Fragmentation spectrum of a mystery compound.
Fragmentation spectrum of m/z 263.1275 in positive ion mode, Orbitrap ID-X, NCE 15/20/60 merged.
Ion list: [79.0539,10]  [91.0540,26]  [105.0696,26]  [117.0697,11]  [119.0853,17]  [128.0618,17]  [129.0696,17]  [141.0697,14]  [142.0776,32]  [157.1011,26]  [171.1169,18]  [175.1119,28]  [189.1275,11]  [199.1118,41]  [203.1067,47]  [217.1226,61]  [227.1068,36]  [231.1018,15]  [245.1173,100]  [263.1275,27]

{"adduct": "[M+H]+", "neutral_mass": "262.1205", "fragments": "245.1173 C15H17O3+; 227.1068 C15H15O2+; 217.1226 C14H17O2+; 203.1067 C13H15O2+; 199.1118 C14H15O+; 175.1119 C12H15O+; 142.0776 C11H10+; 91.0540 C7H7+", "neutral_losses": "H2O (water) to 245.1173, H4O2 (two waters) to 227.1068, CH2O2 (formic acid (or H2O + CO)) to 217.1226", "formula": "C15H18O4", "smiles": "C1(C)=C2CCC(=O)OC2(C)C2OC(=O)C(=C)C2CC1", "name": "Psilostachyin B", "main_family": "Asteraceae"}
